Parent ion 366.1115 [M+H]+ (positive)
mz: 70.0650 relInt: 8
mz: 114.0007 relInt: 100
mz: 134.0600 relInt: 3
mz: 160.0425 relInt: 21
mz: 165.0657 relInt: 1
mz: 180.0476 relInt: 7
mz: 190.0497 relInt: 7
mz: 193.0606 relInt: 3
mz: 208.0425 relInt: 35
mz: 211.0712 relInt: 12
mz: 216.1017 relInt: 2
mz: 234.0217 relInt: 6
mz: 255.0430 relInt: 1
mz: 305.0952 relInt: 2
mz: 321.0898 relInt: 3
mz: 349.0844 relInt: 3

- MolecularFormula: C16H19N3O5S
- Deduce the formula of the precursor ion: C16H20N3O5S+
- Major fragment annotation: 208.0425 C10H10NO2S+; 160.0425 C6H10NO2S+; 114.0007 C4H4NOS+
- Degrees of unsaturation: 9
- Biosynthetic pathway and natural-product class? Amino acids and Peptides; β-lactams; Penicillins
- Report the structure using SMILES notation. CC1(C)SC2C(NC(=O)C(N)c3ccc(O)cc3)C(=O)N2C1C(=O)O
- Name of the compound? amoxicillin
- Taxa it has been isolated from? Podophyllum peltatum, Arundo donax
- Instrument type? Orbitrap ID-X
- CE: NCE 20
